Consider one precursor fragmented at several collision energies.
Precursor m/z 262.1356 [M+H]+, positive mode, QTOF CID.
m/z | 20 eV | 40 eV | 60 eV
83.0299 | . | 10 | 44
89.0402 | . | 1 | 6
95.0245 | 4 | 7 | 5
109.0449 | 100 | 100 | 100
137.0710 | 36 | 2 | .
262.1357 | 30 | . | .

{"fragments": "137.0710 C7H9N2O+, 109.0449 C7H6F+", "formula": "C14H16FN3O", "smiles": "N(Cc1ccc(F)cc1)C(=O)c1cnn(C(C)C)c1"}
